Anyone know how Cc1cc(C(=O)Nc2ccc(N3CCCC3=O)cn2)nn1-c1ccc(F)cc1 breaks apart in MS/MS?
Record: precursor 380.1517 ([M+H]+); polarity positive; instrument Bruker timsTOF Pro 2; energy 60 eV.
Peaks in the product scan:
S, over 30%: 134.040 / 160.043 [C9H5FN2+] / 161.071 [C9H9N2O+] / 203.062 [C11H8FN2O+]
M, 5 to 30%: 105.045 [C6H5N2+] / 106.065 / 107.030 / 133.035 / 136.056 / 148.056 / 174.059 [C10H7FN2+] / 175.066 [C10H8FN2+]
W, up to 5%: 79.030 / 95.031 / 121.045 / 128.050 / 133.076 [C8H9N2+] / 146.042 [C9H5FN+] / 155.061 [C10H7N2+] / 173.051 [C10H6FN2+]
